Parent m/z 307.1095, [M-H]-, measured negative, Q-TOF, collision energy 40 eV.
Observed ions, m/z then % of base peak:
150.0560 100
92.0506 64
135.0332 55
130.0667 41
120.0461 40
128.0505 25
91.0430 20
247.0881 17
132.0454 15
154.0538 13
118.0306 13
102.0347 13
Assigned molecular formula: C18H16N2O3
Molecular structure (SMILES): COC(=O)c1ccccc1NC(=O)Cc1c[nH]c2ccccc12
